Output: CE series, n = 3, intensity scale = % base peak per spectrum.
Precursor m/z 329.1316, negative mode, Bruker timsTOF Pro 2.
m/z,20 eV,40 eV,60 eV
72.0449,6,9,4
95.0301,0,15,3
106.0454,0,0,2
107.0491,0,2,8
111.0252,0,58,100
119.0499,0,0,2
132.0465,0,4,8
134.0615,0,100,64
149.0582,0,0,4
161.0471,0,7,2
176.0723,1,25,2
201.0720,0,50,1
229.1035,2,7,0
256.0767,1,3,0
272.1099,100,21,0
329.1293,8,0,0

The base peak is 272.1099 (C16H15FNO2-) when the collision energy is low and 111.0252 (C6H4FO-) when it is high.
Identify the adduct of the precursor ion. [M-H]-. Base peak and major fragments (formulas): 272.1099 C16H15FNO2-, 201.0720 C13H10FO-, 176.0723 C10H10NO2-, 134.0615 C8H8NO-, 111.0252 C6H4FO-, 95.0301 C6H4F-. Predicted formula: C18H19FN2O3. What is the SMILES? CNC(=O)CC(=O)NCc1ccc(Oc2ccc(F)cc2)c(C)c1.
